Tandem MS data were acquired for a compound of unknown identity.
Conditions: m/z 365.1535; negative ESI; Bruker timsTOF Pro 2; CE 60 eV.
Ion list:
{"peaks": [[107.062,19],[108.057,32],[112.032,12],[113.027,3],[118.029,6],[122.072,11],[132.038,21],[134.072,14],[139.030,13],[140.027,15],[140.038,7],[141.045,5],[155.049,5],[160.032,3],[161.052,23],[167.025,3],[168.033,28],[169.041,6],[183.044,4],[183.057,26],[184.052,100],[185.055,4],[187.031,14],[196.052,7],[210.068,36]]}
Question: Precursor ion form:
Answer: [M-H]-
Question: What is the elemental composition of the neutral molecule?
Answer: C19H19FN6O
Question: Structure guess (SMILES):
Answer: Cc1nccc(N2CCN(C(=O)c3c[nH]nc3-c3ccccc3F)CC2)n1
